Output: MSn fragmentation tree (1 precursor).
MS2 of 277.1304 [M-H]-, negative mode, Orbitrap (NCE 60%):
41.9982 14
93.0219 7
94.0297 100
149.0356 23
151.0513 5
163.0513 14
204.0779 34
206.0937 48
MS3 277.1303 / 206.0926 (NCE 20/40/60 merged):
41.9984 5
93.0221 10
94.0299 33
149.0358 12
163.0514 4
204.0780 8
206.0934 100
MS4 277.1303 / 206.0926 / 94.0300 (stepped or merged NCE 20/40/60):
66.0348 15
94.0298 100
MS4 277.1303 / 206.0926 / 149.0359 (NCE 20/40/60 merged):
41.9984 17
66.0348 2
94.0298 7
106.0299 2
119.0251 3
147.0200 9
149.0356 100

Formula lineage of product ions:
C13H17N4O3-, minus C3H5NO gives C10H12N3O2-, minus C5H8N2O gives C5H4NO-
C13H17N4O3-, minus C3H5NO gives C10H12N3O2-, minus C3H7N gives C7H5N2O2-
FORMULA	C13H18N4O3
SMILES	CCNC(=O)N1CCN(C(=O)c2cncc(O)c2)CC1
